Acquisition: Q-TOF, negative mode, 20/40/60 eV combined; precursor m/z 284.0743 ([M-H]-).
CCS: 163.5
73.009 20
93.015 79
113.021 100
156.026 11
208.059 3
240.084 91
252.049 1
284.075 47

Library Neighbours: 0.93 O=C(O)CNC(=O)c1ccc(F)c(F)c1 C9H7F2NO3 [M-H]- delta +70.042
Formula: C13H13F2NO4
Fragments: 240.084 C12H12F2NO2-; 156.026 C7H4F2NO-; 113.021 C6H3F2-
Groups: carboxylic acid; amide; methoxy; benzene ring; pyrrolidine; aryl fluoride
Smiles: COC1(C(=O)O)CCN(C(=O)c2cc(F)cc(F)c2)C1
